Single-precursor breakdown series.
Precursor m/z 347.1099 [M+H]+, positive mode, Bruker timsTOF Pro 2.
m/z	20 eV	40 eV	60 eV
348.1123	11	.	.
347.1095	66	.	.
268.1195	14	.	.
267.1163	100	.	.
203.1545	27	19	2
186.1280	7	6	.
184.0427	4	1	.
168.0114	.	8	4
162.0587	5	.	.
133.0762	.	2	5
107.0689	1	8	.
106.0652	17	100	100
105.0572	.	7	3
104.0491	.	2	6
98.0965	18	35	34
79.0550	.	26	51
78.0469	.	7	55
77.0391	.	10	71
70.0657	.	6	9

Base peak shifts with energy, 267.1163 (C13H19N2O2S+) first, then 106.0652 (C7H8N+) at the top of the ramp.
1. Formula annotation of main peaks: 267.1163 C13H19N2O2S+, 106.0652 C7H8N+, 98.0965 C6H12N+, 79.0550 C6H7+, 78.0469 C6H6+, 77.0391 C6H5+
2. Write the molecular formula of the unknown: C14H22N2O4S2
3. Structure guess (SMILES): CS(=O)(=O)Cc1cccc(NS(=O)(=O)N2CCCCCC2)c1
